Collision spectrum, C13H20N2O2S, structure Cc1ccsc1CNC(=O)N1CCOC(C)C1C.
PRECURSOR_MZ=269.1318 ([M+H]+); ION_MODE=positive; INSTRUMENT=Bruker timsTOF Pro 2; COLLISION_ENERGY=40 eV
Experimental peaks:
67.054	3
68.980	2
70.029	82
72.044	19
73.066	5
77.038	9
86.060	26
88.039	6
111.026	100
113.025	2
114.091	3
116.108	3
142.083	6
142.087	18
CCS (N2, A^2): 160.9
